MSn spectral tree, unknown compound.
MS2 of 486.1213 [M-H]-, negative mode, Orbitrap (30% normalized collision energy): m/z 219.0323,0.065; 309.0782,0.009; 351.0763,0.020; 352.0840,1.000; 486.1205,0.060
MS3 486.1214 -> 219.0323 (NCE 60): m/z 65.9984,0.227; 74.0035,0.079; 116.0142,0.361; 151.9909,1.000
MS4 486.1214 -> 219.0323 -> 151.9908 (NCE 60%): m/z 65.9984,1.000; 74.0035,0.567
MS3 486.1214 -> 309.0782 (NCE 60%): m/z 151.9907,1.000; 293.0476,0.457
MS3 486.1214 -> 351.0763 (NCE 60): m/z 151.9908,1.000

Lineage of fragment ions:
C27H21ClN3O4- -(C16H13NO3)-> C11H8ClN2O-
{"formula": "C27H22ClN3O4", "smiles": "c1ccc(CN(Cc2ccc(C(=O)O)cc2)C(=O)c2nn(C)c3c2COc2ccc(Cl)cc2-3)cc1", "name": "Nidufexor"}
